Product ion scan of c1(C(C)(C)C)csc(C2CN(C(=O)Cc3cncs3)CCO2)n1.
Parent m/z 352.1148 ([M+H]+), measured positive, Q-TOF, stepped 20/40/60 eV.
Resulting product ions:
data <- data.frame(mz = c(98.0064, 125.0177, 126.0014, 141.0612, 156.0849, 169.0464, 182.0642, 184.0797, 195.0958, 211.0535, 227.1219, 352.1157),
  intensity = c(33, 9, 48, 10, 45, 7, 14, 11, 7, 8, 82, 100),
  ion = c("C4H4NS+", "C5H5N2S+", "C5H4NOS+", "C7H11NS+", "C8H14NS+", NA, "C9H12NOS+", "C9H14NOS+", "C10H15N2S+", "C9H11N2O2S+", "C11H19N2OS+", "C16H22N3O2S2+"))
